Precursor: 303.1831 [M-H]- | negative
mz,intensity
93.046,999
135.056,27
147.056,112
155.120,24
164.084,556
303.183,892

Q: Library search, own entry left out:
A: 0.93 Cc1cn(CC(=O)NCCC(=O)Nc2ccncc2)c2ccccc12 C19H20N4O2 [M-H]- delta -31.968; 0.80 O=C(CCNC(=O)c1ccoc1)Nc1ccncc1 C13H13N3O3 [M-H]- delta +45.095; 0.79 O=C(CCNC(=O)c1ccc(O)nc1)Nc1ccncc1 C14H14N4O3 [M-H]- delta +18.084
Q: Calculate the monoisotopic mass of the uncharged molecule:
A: 304.1899
Q: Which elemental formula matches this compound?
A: C16H24N4O2
Q: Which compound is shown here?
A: 3-(piperidin-4-yl)-N-{2-[(pyridin-3-yl)carbamoyl]ethyl}propanamide
Q: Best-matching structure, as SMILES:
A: O=C(CCNC(=O)CCC1CCNCC1)Nc1cccnc1
Q: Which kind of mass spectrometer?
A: Bruker timsTOF Pro 2
Q: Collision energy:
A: 20/40/60 eV combined
Q: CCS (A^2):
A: 175.1
